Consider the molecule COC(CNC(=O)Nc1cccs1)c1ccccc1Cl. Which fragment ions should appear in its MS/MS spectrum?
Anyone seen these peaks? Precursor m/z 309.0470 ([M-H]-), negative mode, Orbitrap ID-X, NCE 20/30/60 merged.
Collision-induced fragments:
{"mass_to_charge": [41.9981, 98.0065, 116.0498, 141.0121, 152.0268, 277.0198, 309.0462],
 "I": [18, 91, 2, 3, 100, 5, 18]}
